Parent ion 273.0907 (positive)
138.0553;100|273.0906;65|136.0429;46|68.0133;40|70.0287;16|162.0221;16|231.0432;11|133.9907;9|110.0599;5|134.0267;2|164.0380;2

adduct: [M+H]+
candidate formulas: C11H16N2O4S (+1.3 ppm), C8H14F2N2O6 (+5.3 ppm), C9H13FN6OS (-7.8 ppm); 39 CHNOPSFCl formulas within 10 ppm
formula: C11H16N2O4S
fragments: 162.0221 C5H8NO3S+; 138.0553 C7H8NO2+; 136.0429 C4H10NO2S+; 70.0287 C3H4NO+; 68.0133 C3H2NO+
groups: amide, sulfone
smiles: CC(C)c1cc(C(=O)N2CCS(=O)(=O)CC2)on1
name: 4-[3-(propan-2-yl)-1,2-oxazole-5-carbonyl]-1lambda6-thiomorpholine-1,1-dione
instrument: Bruker timsTOF Pro 2
collision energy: stepped 20/40/60 eV
ccs: 165.4
